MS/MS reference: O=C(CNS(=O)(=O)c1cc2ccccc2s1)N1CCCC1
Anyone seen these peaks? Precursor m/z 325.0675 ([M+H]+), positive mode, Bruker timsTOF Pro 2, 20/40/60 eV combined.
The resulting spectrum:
above 30% of base peak	133.011 [C8H5S+] / 191.049
5-30%	70.065 [C4H8N+] / 89.039 / 98.060 [C5H8NO+] / 121.011 / 134.025 / 149.006 / 193.046 / 196.973 [C8H5O2S2+] / 325.068 [C14H17N2O3S2+]
below 5%	72.081 [C4H10N+]
Ion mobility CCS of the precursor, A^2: 174.5
